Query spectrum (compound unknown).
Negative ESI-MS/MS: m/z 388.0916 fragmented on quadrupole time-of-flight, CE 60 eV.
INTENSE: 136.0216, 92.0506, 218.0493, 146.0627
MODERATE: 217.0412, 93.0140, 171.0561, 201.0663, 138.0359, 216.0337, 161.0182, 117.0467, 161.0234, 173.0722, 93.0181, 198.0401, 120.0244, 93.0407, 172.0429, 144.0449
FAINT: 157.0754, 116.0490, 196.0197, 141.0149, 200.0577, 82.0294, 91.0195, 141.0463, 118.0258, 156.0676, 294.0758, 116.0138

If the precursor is [M-H]-, then M = 388.0916 + 1.0073 = 389.0989 Da.
Mass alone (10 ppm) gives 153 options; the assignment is C19H14F3N3O3, error +0.4 ppm, RDBE 13.
Reading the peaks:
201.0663 C11H9N2O2-, loss of C8H4F3NO
173.0722 C10H9N2O-, loss of C9H4F3NO2
171.0561 C10H7N2O-, loss of C9H6F3NO2
138.0359 C7H5FNO-, loss of C12H8F2N2O2
93.0140 C6H2F-, loss of C13H11F2N3O3
Proposed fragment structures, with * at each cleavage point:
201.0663 *C(=O)c1ccc(=O)n(-c2ccccc2)n1
173.0722 *c1ccc(=O)n(-c2ccccc2)n1
171.0561 *c1ccc(=O)n(-c2ccccc2)n1
138.0359 *NCc1ccc(O*)c(F)c1
The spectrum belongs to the C19H14F3N3O3 compound O=C(NCc1ccc(OC(F)F)c(F)c1)c1ccc(=O)n(-c2ccccc2)n1.
